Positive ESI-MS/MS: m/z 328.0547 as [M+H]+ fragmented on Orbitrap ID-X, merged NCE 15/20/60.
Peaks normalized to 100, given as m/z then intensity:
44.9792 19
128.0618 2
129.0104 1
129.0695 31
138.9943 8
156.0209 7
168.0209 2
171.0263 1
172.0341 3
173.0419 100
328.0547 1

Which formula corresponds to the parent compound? C18H14ClNOS. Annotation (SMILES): O=C(NCc1ccccc1-c1ccsc1)c1cccc(Cl)c1.
